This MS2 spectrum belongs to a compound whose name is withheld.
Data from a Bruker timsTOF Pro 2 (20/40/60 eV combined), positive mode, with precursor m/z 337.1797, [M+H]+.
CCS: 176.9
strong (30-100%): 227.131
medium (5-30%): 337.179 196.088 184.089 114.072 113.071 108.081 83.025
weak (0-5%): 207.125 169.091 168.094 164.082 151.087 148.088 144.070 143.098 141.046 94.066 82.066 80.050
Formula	C15H21FN6O2
Smiles	Cc1nnc(N2CC(F)CC2CN(C)Cc2nc(C3CC3)no2)o1
